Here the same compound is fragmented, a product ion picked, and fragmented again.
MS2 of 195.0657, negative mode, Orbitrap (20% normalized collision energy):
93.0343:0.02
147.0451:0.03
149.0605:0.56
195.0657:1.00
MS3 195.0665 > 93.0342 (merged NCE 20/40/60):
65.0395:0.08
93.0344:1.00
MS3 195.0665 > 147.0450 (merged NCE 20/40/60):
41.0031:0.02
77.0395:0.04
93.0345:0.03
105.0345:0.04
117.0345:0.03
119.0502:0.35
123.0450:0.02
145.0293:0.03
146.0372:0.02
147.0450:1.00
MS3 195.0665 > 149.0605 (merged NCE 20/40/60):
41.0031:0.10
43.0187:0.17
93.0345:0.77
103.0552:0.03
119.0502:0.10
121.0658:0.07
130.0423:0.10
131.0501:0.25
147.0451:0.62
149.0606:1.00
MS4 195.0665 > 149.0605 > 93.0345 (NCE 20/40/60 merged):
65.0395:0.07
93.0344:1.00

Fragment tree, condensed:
C10H11O4- -(C4H6O3)-> C6H5O-
C10H11O4- -(CH4O2)-> C9H7O2-
C10H11O4- -(CH2O2)-> C9H9O2- -(C3H4O)-> C6H5O-
Q: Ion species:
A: [M-H]-
Q: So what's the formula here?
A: C10H12O4
Q: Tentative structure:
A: O=C(O)C(O)CCc1ccc(O)cc1
